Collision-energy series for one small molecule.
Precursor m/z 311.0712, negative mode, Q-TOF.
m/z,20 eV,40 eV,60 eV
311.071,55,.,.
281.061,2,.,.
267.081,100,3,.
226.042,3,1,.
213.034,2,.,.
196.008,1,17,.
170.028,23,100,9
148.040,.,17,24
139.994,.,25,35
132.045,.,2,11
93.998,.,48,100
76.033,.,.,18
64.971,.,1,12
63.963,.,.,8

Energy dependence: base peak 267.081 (C12H15N2O3S-) at low CE -> 93.998 (CH4NO2S-) at high CE.
{"adduct": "[M-H]-", "fragments": "267.081 C12H15N2O3S-; 196.008 C8H6NO3S-; 170.028 C7H8NO2S-; 139.994 C6H4O2S-; 132.045 C8H6NO-; 93.998 CH4NO2S-; 76.033 C6H4-; 64.971 HO2S-", "formula": "C13H16N2O5S", "smiles": "CNS(=O)(=O)c1ccc(C(=O)N2CCC(C(=O)O)C2)cc1"}
